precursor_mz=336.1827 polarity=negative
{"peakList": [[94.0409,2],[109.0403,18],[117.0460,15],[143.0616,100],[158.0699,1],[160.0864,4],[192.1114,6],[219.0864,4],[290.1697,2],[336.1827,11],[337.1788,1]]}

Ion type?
[M-H]-
Write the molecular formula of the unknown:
C19H23N5O
List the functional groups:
amide, secondary amine, benzene ring, piperidine, imidazole
Output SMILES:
C1CC(n2cccc2C(=O)NC(C)c2nc3ccccc3[nH]2)CCN1
Which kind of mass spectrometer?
Bruker timsTOF Pro 2
CE:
40 eV
Collision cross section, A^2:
186.0
